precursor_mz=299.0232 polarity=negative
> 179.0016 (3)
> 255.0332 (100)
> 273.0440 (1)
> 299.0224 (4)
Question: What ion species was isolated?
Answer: [M-H]-
Question: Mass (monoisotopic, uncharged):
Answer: 300.0302
Question: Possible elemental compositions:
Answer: C10H6F2N4O5 (-0.5 ppm), C15H9ClN2O3 (+1.0 ppm), C12H9FO8 (+7.8 ppm), C12H8F3N2O2P (+9.8 ppm); 70 CHNOPSFCl formulas within 10 ppm
Question: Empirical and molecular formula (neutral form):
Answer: C15H9ClN2O3
Question: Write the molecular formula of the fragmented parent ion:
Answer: C15H8ClN2O3-
Question: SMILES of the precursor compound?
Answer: O=C(O)c1ccccc1-c1nnc(-c2ccccc2Cl)o1
Question: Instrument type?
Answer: Bruker timsTOF Pro 2
Question: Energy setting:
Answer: 20 eV
Question: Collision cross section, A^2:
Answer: 228.9
